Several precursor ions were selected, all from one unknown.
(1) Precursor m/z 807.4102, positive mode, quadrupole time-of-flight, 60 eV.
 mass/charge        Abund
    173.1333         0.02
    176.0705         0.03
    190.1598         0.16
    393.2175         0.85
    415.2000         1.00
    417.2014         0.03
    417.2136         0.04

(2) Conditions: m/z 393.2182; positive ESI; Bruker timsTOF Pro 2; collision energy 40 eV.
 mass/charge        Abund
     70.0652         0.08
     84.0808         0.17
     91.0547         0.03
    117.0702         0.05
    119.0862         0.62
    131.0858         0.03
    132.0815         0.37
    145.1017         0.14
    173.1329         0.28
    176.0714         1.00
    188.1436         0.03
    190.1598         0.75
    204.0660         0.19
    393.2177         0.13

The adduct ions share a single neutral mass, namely 392.2105 from 807.4102 as [2M+Na]+, 392.2109 from 393.2182 as [M+H]+.
Empirical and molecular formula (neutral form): C24H28N2O3
Main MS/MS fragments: from the [M+H]+ precursor, 190.1598 C13H20N+; 176.0714 C10H10NO2+; 173.1329 C13H17+; 132.0815 C9H10N+; 119.0862 C9H11+
Annotation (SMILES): CCc1ccc(C2CCCN(C(=O)Cc3ccc(N4CCOC4=O)cc3)C2)cc1
